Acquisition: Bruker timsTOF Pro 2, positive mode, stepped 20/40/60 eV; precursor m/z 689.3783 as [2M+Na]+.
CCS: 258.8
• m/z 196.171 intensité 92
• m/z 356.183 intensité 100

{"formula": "C19H27NO4", "fragments": "356.183 C19H27NNaO4+, 196.171 C12H22NO+", "smiles": "C(COc1ccccc1C(=O)O)N1CC(C)OC2(CCCCC2)C1"}
